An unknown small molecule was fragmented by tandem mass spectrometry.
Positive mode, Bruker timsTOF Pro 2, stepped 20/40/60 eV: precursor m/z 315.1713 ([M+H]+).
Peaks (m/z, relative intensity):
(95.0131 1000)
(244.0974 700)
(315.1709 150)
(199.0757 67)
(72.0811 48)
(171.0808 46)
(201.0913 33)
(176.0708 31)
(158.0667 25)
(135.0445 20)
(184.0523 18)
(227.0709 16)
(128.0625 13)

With [M+H]+ as the ion type, we get M = 315.1713 - 1.0073 = 314.1640.
Within 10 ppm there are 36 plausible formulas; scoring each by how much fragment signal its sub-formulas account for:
C18H22N2O3 +3.1 ppm, 99%
C12H23N6O2P +6.4 ppm, 61%
C11H19FN8O2 +8.0 ppm, 63%
Most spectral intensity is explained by C18H22N2O3; it sits at +3.1 ppm with RDBE 9.
Which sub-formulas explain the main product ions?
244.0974 C14H14NO3+, loss of pyrrolidine (C4H9N)
199.0757 C13H11O2+, loss of C5H12N2O
176.0708 C10H10NO2+, loss of C8H13NO
171.0808 C12H11O+, loss of C6H12N2O2
95.0131 C5H3O2+, loss of C13H20N2O
72.0811 C4H10N+, loss of C14H13NO3
Annotation: COc1cccc(C(CNC(=O)c2ccco2)N2CCCC2)c1, C18H22N2O3
